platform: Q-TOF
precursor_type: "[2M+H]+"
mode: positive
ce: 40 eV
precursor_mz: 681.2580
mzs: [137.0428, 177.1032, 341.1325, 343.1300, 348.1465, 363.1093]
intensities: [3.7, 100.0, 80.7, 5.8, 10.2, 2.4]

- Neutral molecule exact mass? 340.1245
- What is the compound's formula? C19H20N2O2S
- Exercise: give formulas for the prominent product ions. 177.1032 C10H13N2O+; 137.0428 C8H9S+
- Structure, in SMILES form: c1cc(SCC(=O)Nc2ccc3c(c2)CCN3C(C)=O)ccc1C
- Chemical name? N-(1-acetyl-2,3-dihydro-1H-indol-5-yl)-2-[(4-methylphenyl)sulfanyl]acetamide
